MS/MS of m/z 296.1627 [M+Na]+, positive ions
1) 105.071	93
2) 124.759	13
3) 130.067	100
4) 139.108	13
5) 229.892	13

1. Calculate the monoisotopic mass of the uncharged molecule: 273.1729
2. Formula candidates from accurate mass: C10H23N7S (-0.3 ppm), C17H23NO2 (+2.2 ppm), C7H21F2N7O2 (+3.7 ppm), C10H20FN7O (+7.8 ppm); 7 CHNOPSFCl formulas within 10 ppm
3. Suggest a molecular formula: C17H23NO2
4. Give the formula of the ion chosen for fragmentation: C17H23NNaO2+
5. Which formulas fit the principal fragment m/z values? 130.067 C9H8N+, 105.071 C8H9+
6. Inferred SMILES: O=C(CC1(O)CCCCC1)NC1(c2ccccc2)CC1
7. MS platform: Bruker timsTOF Pro 2
8. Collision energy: 60 eV
